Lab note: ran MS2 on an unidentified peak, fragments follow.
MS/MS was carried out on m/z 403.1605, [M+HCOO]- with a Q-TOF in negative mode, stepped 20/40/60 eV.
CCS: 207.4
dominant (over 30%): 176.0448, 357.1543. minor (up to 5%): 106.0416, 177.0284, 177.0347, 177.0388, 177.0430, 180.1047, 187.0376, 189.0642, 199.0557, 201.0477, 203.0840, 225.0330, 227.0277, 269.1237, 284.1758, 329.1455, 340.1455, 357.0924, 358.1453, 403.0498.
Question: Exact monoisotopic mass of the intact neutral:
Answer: 358.1617
Question: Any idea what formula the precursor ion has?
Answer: C17H22F3N4O4-
Question: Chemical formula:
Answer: C16H21F3N4O2
Question: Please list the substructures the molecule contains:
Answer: amide; piperidine; pyrimidine; trifluoromethyl
Question: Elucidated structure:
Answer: Cc1cc(C(F)(F)F)nc(N2CCC(C3OCCC3C(N)=O)CC2)n1
